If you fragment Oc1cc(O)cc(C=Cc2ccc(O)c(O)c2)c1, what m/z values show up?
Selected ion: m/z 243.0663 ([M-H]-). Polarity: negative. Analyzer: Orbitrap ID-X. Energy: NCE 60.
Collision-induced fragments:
41.0029 191
44.9978 35
130.0423 134
131.0501 166
133.0294 94
135.0451 117
141.0345 56
145.0658 32
158.0374 77
159.0452 999
172.0529 48
173.0609 65
183.0452 34
197.0610 55
201.0557 35
